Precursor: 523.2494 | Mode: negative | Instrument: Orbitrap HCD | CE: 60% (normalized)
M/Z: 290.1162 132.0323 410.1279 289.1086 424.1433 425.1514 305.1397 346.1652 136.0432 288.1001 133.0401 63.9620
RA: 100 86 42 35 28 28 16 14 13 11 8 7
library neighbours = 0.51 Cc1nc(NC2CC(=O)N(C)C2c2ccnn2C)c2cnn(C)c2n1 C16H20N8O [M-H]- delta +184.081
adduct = [M-H]-
neutral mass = 524.2570
formula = C27H36N6O3S
fragments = 424.1433 C21H22N5O3S-, 410.1279 C20H20N5O3S-, 136.0432 C4H10NO2S-, 63.9620 O2S-
rdbe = 13
groups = tertiary amine; aniline nitrogen; sulfonamide; benzene ring; pyrrolidine; pyrimidine
smiles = Cc1cnc(Nc2ccc(OCCN3CCCC3)cc2)nc1Nc1cccc(S(=O)(=O)NC(C)(C)C)c1
name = Fedratinib
